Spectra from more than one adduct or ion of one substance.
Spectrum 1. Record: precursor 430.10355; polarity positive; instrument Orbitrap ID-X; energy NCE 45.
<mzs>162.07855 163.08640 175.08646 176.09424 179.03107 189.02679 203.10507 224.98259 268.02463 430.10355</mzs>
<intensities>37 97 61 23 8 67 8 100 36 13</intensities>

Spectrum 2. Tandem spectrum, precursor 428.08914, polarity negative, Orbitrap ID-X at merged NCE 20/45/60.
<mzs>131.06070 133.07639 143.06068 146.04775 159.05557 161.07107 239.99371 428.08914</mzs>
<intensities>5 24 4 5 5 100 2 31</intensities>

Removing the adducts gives 429.0963 from 430.10355 as [M+H]+, 429.0964 from 428.08914 as [M-H]-.
1. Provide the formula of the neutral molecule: C18H18F3N3O4S
2. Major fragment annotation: from the [M-H]- precursor, 161.07107 C9H9N2O-, 159.05557 C9H7N2O-, 146.04775 C8H6N2O-, 133.07639 C8H9N2-, 131.06070 C8H7N2-
3. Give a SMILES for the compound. N(CCn1nc(C)c(-c2ccco2)c1C)S(=O)(=O)c1ccc(OC(F)(F)F)cc1
